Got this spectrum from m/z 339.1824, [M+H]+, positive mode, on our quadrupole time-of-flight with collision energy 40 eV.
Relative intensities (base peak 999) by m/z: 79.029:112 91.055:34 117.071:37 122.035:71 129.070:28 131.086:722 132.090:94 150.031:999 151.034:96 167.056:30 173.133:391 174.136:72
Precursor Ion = C19H23N4O2+
Fragments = 173.133 C13H17+; 150.031 C6H4N3O2+; 131.086 C10H11+
Formula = C19H22N4O2
Rdbe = 11
Smiles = NC(=O)c1nccnc1C(=O)NC1CCCc2ccc(C(C)C)cc21
